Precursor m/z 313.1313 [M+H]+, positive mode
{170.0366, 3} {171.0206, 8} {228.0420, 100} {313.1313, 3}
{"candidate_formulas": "C15H21ClN2O3 (-0.1 ppm), C13H17FN4O4 (+2.1 ppm), C9H22ClN6O2P (+3.2 ppm); 18 CHNOPSFCl formulas within 5 ppm", "formula": "C15H21ClN2O3", "smiles": "C1(NCc2cc(Cl)c(OCC(N)=O)c(OC)c2)CCCC1", "instrument": "Orbitrap ID-X", "collision_energy": "NCE 15"}
